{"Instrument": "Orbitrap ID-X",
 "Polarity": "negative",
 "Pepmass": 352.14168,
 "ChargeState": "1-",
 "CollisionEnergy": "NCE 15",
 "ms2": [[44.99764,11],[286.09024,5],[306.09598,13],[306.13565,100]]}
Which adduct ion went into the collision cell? [M+HCOO]-
Ion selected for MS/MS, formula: C18H18N5O3-
Which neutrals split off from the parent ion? CH2O2 (formic acid from the adduct) to 306.13565
Write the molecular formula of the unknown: C17H17N5O
Which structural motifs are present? amide, benzene ring, imidazole
Molecular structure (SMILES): Cc1cnc(C(=O)Nc2cccc(-c3nc(C)c(C)[nH]3)c2)cn1
